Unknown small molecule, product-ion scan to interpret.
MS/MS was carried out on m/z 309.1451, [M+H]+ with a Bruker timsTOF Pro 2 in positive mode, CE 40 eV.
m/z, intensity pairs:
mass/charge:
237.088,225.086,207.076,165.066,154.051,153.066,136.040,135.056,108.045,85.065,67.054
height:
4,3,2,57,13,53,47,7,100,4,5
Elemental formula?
C15H20N2O5
Anyone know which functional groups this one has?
carboxylic acid; amide; methoxy; pyridine
Structure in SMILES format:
COc1ccnc(C(=O)N(CCC(=O)O)C2CCOCC2)c1
